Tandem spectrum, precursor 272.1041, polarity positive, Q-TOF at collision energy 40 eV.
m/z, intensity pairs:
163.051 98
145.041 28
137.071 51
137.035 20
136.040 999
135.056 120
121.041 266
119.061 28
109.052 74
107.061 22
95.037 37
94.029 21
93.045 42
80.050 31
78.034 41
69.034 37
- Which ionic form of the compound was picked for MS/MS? [M+H]+
- Determine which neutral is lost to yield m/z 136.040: C7H8N2O
- Molecular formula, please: C14H13N3O3
- Report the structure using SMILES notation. O=C(c1cc(C2CC2)on1)N1CCOc2ncccc21
